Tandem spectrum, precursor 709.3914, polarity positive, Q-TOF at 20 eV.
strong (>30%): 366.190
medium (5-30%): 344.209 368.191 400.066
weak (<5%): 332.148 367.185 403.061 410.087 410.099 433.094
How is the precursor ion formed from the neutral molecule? [2M+Na]+
Molecular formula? C18H25N5O2
Give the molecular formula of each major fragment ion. 366.190 C18H25N5NaO2+; 332.148 C17H19N5NaO+
Report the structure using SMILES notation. N#Cc1cccnc1NCC1CCN(CCC(=O)N2CCOCC2)C1
